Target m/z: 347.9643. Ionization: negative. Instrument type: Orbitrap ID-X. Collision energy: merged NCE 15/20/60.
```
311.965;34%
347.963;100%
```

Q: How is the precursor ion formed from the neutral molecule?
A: [M+Cl]-
Q: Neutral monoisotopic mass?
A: 312.9950
Q: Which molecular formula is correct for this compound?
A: C12H12BrNO4
Q: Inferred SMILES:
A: O=C(NCCC(O)c1ccco1)c1ccc(Br)o1
